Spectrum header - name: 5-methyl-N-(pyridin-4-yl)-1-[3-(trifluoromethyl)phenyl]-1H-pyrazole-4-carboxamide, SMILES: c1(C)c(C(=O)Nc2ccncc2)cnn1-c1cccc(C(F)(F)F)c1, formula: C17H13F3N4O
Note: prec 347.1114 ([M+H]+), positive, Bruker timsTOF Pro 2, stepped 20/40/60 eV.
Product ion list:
strong (>30%): 253.0589 [C12H8F3N2O+] 347.1118 [C17H14F3N4O+]
medium (5-30%): 95.0606 [C5H7N2+] 96.0446 145.0265 [C7H4F3+] 186.0529 205.0168 288.0899
weak (<5%): 184.0413 [C11H5FN2+] 198.0531 207.0146 [C10H2F3N2+] 290.0872
